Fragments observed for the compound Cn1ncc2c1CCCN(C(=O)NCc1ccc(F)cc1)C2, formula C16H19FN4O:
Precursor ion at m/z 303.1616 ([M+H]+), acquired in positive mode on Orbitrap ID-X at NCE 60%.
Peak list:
44.0493 (322), 56.0492 (44), 82.0648 (26), 94.0649 (35), 95.0601 (83), 109.0446 (509), 109.0758 (999), 123.0915 (93), 135.0916 (42), 152.1181 (103)
